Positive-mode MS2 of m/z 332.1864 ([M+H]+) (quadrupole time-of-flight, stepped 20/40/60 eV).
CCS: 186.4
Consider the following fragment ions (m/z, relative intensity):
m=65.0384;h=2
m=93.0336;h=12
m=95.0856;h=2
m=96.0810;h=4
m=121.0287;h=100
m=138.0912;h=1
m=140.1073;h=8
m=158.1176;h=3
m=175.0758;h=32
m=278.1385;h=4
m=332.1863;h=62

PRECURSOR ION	C19H26NO4+
FORMULA	C19H25NO4
SMILES	O=C(c1ccc(OCC2CC2)cc1)N1CCCC(CC(=O)O)CC1
